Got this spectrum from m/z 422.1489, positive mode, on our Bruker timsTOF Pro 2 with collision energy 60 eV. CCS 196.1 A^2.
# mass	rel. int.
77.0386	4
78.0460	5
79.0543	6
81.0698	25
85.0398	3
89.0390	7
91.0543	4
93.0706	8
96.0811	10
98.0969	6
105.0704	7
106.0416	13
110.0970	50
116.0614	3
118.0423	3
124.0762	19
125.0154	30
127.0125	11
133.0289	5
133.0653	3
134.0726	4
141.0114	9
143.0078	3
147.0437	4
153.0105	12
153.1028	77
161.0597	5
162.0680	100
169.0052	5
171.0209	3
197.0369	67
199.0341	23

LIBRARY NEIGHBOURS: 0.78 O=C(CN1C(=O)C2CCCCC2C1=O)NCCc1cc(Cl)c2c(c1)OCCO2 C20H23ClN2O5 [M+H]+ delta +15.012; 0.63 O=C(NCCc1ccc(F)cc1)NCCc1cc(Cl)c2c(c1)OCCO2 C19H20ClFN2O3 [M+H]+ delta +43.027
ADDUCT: [M+H]+
CANDIDATE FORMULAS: C12H21F5N7O2P (+0.4 ppm), C20H24ClN3O5 (+2.8 ppm), C13H20F5N5O5 (+7.5 ppm), C13H21F2N9O3S (-9.5 ppm); 174 CHNOPSFCl formulas within 10 ppm
FORMULA: C20H24ClN3O5
PRECURSOR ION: C20H25ClN3O5+
FRAGMENTS: 197.0369 C10H10ClO2+, 153.1028 C8H13N2O+, 153.0105 C8H6ClO+, 125.0154 C7H6Cl+, 124.0762 C7H10NO+, 110.0970 C7H12N+, 96.0811 C6H10N+, 81.0698 C6H9+
SMILES: C12(CCCCC1)NC(=O)N(CC(=O)NCCc1cc(Cl)c3c(c1)OCCO3)C2=O
